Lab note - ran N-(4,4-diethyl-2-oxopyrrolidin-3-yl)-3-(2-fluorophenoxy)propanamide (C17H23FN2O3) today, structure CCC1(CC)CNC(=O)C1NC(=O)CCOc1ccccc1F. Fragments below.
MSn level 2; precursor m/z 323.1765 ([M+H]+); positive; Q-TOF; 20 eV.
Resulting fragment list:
- SHORT [<5%]: 129.139,167.051
- MEDIUM [5-30%]: 97.102,100.113,305.167
- TALL [>30%]: 140.108,157.134,323.177
Ion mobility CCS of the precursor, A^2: 171.0
